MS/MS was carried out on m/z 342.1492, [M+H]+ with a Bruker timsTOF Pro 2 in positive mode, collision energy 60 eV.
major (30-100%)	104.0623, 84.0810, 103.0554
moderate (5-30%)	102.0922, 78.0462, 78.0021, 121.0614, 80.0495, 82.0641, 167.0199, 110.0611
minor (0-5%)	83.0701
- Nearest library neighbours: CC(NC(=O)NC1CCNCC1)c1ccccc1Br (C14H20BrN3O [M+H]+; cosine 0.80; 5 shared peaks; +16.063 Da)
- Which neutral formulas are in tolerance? C23H19NO2 (+1.0 ppm), C15H23N3O4S (+2.9 ppm), C15H24ClN5S (-6.4 ppm); 54 CHNOPSFCl formulas within 10 ppm
- What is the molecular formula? C15H23N3O4S
- Any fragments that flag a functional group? 84.0810 = tetrahydropyridinium (piperidine type)
- Substructures: alcohol, sulfonamide, urea, benzene ring, piperidine
- What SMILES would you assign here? CNS(=O)(=O)Cc1ccc(CNC(=O)N2CCC(O)CC2)cc1
- What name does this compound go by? 4-hydroxy-N-({4-[(methylsulfamoyl)methyl]phenyl}methyl)piperidine-1-carboxamide
